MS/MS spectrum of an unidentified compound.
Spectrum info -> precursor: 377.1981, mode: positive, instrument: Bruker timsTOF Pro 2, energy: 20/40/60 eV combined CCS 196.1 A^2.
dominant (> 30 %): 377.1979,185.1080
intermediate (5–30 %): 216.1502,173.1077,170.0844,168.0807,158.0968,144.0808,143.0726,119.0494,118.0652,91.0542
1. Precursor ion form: [M+H]+
2. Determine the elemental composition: C22H24N4O2
3. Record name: 1-(2,3-dihydro-1-benzofuran-3-yl)-3-[(3,5-dimethyl-1-phenyl-1H-pyrazol-4-yl)methyl]-3-methylurea
4. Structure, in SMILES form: Cc1nn(-c2ccccc2)c(C)c1CN(C)C(=O)NC1COc2ccccc21
